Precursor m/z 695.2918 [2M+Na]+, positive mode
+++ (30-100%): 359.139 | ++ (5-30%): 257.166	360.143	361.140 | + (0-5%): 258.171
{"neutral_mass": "336.1508", "formula": "C17H24N2O3S", "instrument": "Bruker timsTOF Pro 2", "collision_energy": "60 eV", "ccs": "263.9"}
